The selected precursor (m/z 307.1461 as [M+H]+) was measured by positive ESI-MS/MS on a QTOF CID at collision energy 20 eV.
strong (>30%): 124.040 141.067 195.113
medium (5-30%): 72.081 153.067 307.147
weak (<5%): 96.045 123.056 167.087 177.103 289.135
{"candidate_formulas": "C17H23O3P (+1.1 ppm), C16H19FN2O3 (+2.8 ppm), C11H20ClFN6O (+5.6 ppm), C9H22N8S2 (-6.7 ppm); 34 CHNOPSFCl formulas within 10 ppm", "formula": "C16H19FN2O3", "fragments": "195.113 C10H15N2O2+, 96.045 C5H6NO+, 72.081 C4H10N+", "groups": "amide, benzene ring, aryl fluoride", "smiles": "CCC(CNC(=O)Cc1cc(C)on1)Oc1cccc(F)c1"}
